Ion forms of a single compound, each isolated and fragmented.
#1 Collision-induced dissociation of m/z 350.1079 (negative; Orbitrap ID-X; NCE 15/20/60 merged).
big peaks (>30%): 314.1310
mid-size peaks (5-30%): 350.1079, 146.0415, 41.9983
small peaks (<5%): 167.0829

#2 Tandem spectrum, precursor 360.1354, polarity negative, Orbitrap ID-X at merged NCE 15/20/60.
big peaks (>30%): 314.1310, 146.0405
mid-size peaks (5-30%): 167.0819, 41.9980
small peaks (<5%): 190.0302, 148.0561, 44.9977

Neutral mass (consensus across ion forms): 315.1385 from 350.1079 as [M+Cl]-, 315.1372 from 360.1354 as [M+HCOO]-
Molecular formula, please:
C17H18FN3O2
For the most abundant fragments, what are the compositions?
from the [M+Cl]- precursor, 314.1310 C17H17FN3O2-, 167.0829 C8H11N2O2-, 146.0415 C9H5FN-, 41.9983 CNO-
Structural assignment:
NC(=O)C1(NC(=O)c2cnc3ccc(F)cc3c2)CCCCC1
